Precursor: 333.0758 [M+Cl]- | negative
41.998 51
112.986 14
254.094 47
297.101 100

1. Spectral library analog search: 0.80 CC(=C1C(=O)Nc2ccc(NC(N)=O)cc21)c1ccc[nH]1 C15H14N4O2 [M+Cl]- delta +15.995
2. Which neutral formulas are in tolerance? C13H16F2N4S (+0.1 ppm), C15H14N4O3 (-0.6 ppm), C12H18ClF3N2O (+1.4 ppm), C10H17F3N4OS (-3.8 ppm); 20 CHNOPSFCl formulas within 5 ppm
3. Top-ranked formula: C15H14N4O3
4. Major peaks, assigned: 297.101 C15H13N4O3-, 254.094 C14H12N3O2-, 41.998 CNO-
5. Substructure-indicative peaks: 41.998 = cyanate
6. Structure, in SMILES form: NC(=O)c1cccc(C(=O)NC(C(N)=O)c2ccccc2)n1
7. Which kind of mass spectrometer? Orbitrap ID-X
8. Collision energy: NCE 20%
